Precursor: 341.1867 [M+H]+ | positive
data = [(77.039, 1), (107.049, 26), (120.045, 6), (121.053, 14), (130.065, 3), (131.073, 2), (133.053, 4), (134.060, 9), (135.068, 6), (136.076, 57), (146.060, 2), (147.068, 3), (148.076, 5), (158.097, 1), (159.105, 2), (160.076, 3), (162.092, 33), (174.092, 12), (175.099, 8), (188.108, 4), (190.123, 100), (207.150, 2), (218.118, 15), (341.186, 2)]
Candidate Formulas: C14H30Cl2N4O (-0.7 ppm), C20H24N2O3 (+2.1 ppm), C10H25FN8O2S (-3.2 ppm); 41 CHNOPSFCl formulas within 10 ppm
Formula: C20H24N2O3
Diagnostic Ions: 107.049 = hydroxybenzyl
Groups: amide; phenol; methoxy; aniline nitrogen; benzene ring; piperidine
Smiles: COc1ccccc1N1CCC(NC(=O)Cc2ccc(O)cc2)CC1
Instrument: Bruker timsTOF Pro 2
Collision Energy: 40 eV
Ccs: 185.8
